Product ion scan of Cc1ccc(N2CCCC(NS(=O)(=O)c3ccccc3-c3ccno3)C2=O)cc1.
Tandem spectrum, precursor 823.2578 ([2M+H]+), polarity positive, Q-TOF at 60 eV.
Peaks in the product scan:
120.0805:23[C8H10N+] 159.1057:29[C11H13N+] 160.1123:999[C11H14N+] 175.1223:31[C11H15N2+] 187.1222:29[C12H15N2+] 188.1092:24 203.1183:165[C12H15N2O+] 208.0061:32[C9H6NO3S+] 267.0793:61[C12H15N2O3S+] 277.0642:114[C13H13N2O3S+]
CCS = 268.9
